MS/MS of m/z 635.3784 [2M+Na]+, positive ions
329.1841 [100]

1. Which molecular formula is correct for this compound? C17H26N2O3
2. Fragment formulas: 329.1841 C17H26N2NaO3+
3. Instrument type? Bruker timsTOF Pro 2
4. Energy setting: 20 eV
5. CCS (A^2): 244.9
